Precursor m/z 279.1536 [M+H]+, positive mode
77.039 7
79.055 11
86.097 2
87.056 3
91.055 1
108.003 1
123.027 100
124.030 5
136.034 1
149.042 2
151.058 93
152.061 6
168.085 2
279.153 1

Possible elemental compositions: C12H20F6 (-2.1 ppm), C13H27O2PS (-2.2 ppm), C15H22N2OS (+3.7 ppm), C7H18F4N6O (-5.4 ppm), C7H19ClN10 (-7.0 ppm); 18 CHNOPSFCl formulas within 10 ppm. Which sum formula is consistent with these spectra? C15H22N2OS. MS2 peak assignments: 151.058 C9H11S+, 123.027 C7H7S+, 87.056 C3H7N2O+, 79.055 C6H7+, 77.039 C6H5+. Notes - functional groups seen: urea, thioether, benzene ring. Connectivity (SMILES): CC(NC(=O)NCCSc1ccc(C)cc1)C1CC1. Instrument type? Bruker timsTOF Pro 2. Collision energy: stepped 20/40/60 eV.
